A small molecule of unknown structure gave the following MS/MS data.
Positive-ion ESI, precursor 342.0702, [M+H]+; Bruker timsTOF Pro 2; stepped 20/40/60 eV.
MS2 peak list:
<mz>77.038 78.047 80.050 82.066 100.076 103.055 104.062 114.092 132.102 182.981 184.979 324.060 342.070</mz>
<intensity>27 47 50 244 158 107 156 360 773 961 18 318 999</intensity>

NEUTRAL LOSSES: H2O (water) to 324.060
FORMULA: C15H20BrNO3
GROUPS: amide; alcohol; methoxy; benzene ring; pyrrolidine; aryl bromide
SMILES: COC1CC(CO)N(C(=O)Cc2cccc(Br)c2C)C1
